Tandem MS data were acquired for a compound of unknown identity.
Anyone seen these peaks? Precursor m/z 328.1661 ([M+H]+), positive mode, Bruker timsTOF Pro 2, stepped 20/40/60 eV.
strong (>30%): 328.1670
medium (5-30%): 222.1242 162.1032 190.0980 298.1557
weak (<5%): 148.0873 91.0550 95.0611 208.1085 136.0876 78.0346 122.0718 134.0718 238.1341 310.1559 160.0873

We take [M+H]+, so the intact neutral weighs 328.1661 - 1.0073 = 327.1588 Da.
Q: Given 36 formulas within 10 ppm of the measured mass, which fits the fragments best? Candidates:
C11H21N9OS -0.5 ppm, 100%
C18H21N3O3 +1.6 ppm, 100%
C16H26NO4P -3.4 ppm, 100%
C12H22N7O2P +4.8 ppm, 100%
Fragment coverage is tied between C18H21N3O3 and C11H21N9OS; the assignment is C18H21N3O3 (+1.6 ppm, RDBE 10).
What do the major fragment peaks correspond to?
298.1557 C17H20N3O2+, loss of formaldehyde (CH2O)
222.1242 C11H16N3O2+, loss of C7H6O
208.1085 C10H14N3O2+, loss of C8H8O
190.0980 C10H12N3O+, loss of C8H10O2
162.1032 C9H12N3+, loss of C9H10O3
148.0873 C8H10N3+, loss of C10H12O3
91.0550 C7H7+, loss of C11H15N3O3; benzyl/tropylium
Structural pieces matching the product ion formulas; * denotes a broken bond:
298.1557 *C(=O)C1CCc2nnc(C3CCOC3c3ccccc3)n2C1
222.1242 *CCC(*)c1nnc2n1CC(C(=O)OC)CC2
208.1085 *CC(*)c1nnc2n1CC(C(=O)OC)CC2
190.0980 *C1CCc2nnc(C3CCOC3*)n2C1
In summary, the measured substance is COC(=O)C1CCc2nnc(C3CCOC3c3ccccc3)n2C1, of composition C18H21N3O3.
